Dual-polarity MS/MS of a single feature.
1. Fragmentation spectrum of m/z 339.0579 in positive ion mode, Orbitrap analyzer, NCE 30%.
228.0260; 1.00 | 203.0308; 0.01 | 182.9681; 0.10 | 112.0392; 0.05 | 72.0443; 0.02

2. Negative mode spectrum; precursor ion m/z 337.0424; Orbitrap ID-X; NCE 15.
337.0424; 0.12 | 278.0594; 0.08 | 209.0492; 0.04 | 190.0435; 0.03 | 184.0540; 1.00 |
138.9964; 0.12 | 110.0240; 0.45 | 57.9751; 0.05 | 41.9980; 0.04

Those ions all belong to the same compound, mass 338.0506 from 339.0579 as [M+H]+; 338.0497 from 337.0424 as [M-H]-.
Predicted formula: C13H14N4O3S2
Identify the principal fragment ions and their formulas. from the [M-H]- precursor, 184.0540 C7H10N3OS-; 138.9964 C5H3N2OS-; 110.0240 C5H4NO2-; 57.9751 CNS-; 41.9980 CNO-
What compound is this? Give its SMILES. Cc1nc(NC(=S)NC(=O)c2ccco2)sc1C(=O)N(C)C
